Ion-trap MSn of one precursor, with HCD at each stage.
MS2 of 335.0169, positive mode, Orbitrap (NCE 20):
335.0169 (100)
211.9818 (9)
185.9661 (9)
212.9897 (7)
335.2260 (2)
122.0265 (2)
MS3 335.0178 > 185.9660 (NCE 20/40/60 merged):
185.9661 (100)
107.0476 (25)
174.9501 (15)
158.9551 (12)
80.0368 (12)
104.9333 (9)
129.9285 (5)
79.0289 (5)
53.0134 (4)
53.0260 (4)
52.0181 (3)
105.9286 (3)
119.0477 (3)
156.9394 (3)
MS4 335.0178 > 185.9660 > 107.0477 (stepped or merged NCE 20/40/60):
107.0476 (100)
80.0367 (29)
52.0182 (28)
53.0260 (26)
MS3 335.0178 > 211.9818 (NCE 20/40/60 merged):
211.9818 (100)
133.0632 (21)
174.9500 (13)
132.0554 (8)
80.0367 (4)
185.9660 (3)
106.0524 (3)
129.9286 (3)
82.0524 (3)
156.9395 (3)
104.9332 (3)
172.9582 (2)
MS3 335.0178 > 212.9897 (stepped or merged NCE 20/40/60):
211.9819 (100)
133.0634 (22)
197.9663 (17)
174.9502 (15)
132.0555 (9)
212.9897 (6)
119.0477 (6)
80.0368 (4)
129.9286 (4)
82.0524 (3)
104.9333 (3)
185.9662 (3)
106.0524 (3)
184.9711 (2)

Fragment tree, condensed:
C10H16BrN4O2S+ -(C5H11NO2S)-> C5H5BrN3+ -(Br)-> C5H5N3+
C10H16BrN4O2S+ -(C3H9NO2S)-> C7H7BrN3+
C10H16BrN4O2S+ -(C3H8NO2S)-> C7H8BrN3+
Adduct	[M+H]+
Formula	C10H15BrN4O2S
Smiles	CN(CC1CN(c2ncc(Br)cn2)C1)S(C)(=O)=O
Name	N-{[1-(5-bromopyrimidin-2-yl)azetidin-3-yl]methyl}-N-methylmethanesulfonamide
